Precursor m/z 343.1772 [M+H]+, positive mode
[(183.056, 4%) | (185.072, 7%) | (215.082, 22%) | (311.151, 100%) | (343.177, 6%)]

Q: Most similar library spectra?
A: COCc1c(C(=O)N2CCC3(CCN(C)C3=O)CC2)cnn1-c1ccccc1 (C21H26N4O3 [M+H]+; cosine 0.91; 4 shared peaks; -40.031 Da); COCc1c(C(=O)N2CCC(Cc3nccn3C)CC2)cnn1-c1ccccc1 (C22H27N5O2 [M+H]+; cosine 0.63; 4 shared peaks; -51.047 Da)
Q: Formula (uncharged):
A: C18H22N4O3
Q: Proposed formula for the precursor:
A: C18H23N4O3+
Q: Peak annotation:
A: 311.151 C17H19N4O2+; 215.082 C12H11N2O2+; 185.072 C11H9N2O+
Q: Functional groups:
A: amide; methoxy; benzene ring; pyrrolidine; pyrazole
Q: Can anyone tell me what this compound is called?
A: (3S,4S)-1-[5-(methoxymethyl)-1-phenyl-1H-pyrazole-4-carbonyl]-4-methylpyrrolidine-3-carboxamide
Q: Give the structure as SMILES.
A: c1(C(=O)N2CC(C)C(C(N)=O)C2)cnn(-c2ccccc2)c1COC
Q: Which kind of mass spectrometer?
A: Bruker timsTOF Pro 2
Q: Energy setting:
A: 20 eV
Q: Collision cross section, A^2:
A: 182.9
